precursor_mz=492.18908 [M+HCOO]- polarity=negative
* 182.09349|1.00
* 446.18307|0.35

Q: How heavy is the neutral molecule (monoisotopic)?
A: 447.1907
Q: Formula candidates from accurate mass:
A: C17H39ClN3O2PS2 (-0.2 ppm), C24H25N5O4 (+0.5 ppm), C13H27F6N5O5 (-1.7 ppm), C20H34Cl2F3NO2 (-2.2 ppm), C15H31ClFN5O7 (+2.8 ppm); 79 CHNOPSFCl formulas within 5 ppm
Q: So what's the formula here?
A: C24H25N5O4
Q: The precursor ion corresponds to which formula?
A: C25H26N5O6-
Q: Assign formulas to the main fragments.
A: 446.18307 C24H24N5O4-, 182.09349 C8H12N3O2-
Q: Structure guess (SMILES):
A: CN1C(=O)NC2(CCN(C(=O)Nc3cccc(C(=O)N4CCc5ccccc54)c3)CC2)C1=O
Q: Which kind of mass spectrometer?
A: Orbitrap ID-X
Q: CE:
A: NCE 15%
